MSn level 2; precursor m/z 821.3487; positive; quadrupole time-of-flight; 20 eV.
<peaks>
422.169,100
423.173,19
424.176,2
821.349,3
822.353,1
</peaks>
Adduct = [2M+Na]+
Neutral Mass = 399.1794
Formula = C21H25N3O5
Fragments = 422.169 C21H25N3NaO5+
Rdbe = 11
